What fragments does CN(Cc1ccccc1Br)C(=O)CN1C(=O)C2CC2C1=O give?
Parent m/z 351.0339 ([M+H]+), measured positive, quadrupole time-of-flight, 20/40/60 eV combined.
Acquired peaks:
picco 89.039 int. 66
picco 90.047 int. 125
picco 124.040 int. 30
picco 168.965 int. 1000
picco 351.034 int. 52
CCS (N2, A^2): 167.2
